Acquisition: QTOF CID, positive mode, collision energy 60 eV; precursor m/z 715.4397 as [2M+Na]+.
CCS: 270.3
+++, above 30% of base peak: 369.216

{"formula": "C20H30N2O3", "precursor_ion": "C40H60N4NaO6+", "fragments": "369.216 C20H30N2NaO3+", "rdbe": "7"}
